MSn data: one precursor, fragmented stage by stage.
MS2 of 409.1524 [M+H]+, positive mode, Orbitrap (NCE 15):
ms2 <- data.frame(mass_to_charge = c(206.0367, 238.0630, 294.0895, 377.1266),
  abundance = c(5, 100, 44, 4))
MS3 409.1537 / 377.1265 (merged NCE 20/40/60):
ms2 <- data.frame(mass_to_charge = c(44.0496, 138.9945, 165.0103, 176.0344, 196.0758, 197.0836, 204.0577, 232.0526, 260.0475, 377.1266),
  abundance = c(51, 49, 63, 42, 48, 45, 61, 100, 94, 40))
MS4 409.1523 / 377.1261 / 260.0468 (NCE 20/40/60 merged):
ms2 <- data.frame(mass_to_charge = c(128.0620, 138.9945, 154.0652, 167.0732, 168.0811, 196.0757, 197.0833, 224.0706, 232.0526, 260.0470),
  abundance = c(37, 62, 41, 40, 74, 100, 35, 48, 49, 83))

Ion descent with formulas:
C20H26ClN2O5+, minus CH4O gives C19H22ClN2O4+, minus C5H11NO2 gives C14H11ClNO2+
{"formula": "C20H25ClN2O5", "class": "Organoheterocyclic compounds > Pyridines and derivatives > Hydropyridines", "smiles": "N1C(C)=C(C(=O)OC)C(c2ccccc2Cl)C(C(=O)OCC)=C1COCCN", "name": "Levamlodipine"}
